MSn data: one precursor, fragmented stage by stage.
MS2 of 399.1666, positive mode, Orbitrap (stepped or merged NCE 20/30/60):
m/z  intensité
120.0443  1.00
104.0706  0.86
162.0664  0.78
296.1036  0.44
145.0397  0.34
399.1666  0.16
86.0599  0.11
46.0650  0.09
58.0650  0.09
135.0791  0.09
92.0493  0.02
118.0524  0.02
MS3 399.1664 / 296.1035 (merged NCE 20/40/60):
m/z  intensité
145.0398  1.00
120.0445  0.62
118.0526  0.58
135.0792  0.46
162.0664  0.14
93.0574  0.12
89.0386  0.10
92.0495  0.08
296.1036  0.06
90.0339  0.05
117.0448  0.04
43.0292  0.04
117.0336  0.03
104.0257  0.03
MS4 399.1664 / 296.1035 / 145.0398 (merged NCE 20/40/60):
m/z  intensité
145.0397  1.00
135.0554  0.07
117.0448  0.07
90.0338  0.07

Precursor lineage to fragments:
C20H23N4O5+, minus C4H9NO2 gives C16H14N3O3+, minus C8H9NO2 gives C8H5N2O+
What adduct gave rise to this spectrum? [M+H]+. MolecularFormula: C20H22N4O5. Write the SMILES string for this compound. CN(C)C(=O)COC(=O)Cc1ccc(OC(=O)c2ccc(N=C(N)N)cc2)cc1. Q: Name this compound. Camostat Mesilate.
